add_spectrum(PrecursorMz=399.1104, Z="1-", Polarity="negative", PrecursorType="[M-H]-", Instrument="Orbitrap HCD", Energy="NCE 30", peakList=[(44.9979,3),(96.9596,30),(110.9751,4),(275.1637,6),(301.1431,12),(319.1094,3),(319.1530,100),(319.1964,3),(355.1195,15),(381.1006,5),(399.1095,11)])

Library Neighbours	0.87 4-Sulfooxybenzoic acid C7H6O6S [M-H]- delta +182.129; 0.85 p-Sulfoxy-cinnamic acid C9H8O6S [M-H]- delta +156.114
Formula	C18H24O8S
Fragments	355.1195 C17H23O6S-, 319.1530 C18H23O5-, 96.9596 HO4S-
Smiles	CC1CCCC(O)CCCC=Cc2cc(OS(=O)(=O)O)cc(O)c2C(=O)O1
